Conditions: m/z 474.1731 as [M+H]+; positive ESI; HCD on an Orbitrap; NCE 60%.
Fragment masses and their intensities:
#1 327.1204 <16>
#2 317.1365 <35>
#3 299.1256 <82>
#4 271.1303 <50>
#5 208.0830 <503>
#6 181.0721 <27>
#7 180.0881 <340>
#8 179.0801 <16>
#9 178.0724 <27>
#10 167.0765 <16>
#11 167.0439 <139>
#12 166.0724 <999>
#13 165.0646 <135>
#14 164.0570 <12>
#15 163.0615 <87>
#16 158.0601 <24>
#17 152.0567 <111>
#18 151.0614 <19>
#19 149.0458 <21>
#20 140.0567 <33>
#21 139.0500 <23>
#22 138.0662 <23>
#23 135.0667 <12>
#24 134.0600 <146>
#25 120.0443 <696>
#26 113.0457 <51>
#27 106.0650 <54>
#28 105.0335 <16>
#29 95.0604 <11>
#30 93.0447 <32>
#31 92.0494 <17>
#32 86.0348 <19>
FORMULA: C20H23N7O7
SMILES: Nc1nc(=O)c2c([nH]1)NCC(CNc1ccc(C(=O)NC(CCC(=O)O)C(=O)O)cc1)N2C=O
NAME: Calcium levofolinate
